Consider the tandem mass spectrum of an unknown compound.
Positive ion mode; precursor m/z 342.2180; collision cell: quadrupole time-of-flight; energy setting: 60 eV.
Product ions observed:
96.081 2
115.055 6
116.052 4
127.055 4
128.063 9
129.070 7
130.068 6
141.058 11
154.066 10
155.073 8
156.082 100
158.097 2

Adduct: [M+H]+
Formula: C20H27N3O2
Groups: amide; alcohol; tertiary amine; benzene ring; pyridine; piperidine
Smiles: Cc1ccc2cc(CN3CCCC(O)(CC(=O)N(C)C)C3)ccc2n1
Name: 2-{3-hydroxy-1-[(2-methylquinolin-6-yl)methyl]piperidin-3-yl}-N,N-dimethylacetamide
